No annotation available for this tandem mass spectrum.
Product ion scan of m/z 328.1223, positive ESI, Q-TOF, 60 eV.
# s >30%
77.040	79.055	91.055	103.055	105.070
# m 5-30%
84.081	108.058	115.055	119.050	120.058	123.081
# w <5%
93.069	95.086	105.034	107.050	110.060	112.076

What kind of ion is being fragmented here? [M+H]+. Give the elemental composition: C15H21NO5S. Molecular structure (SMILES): COc1cc(C)cc(C)c1S(=O)(=O)N(C)C1CC(C(=O)O)C1.
